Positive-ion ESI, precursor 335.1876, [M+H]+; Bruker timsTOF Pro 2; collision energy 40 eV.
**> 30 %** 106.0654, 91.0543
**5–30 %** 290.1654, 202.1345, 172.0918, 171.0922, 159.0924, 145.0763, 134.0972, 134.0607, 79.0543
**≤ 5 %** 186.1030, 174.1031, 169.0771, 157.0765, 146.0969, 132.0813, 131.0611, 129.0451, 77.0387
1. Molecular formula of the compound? C20H22N4O
2. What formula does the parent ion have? C20H23N4O+
3. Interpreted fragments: 290.1654 C19H20N3+; 171.0922 C11H11N2+; 159.0924 C10H11N2+; 134.0972 C9H12N+; 134.0607 C8H8NO+; 106.0654 C7H8N+; 91.0543 C7H7+; 79.0543 C6H7+
4. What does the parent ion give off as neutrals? CH3NO (formamide (or NH3 + CO)) to 290.1654
5. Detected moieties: amide, tertiary amine, aniline nitrogen, nitrile, benzene ring
6. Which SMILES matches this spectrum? C1CCN(c2ccc(C#N)cc2)CCN1C(C(N)=O)c1ccccc1
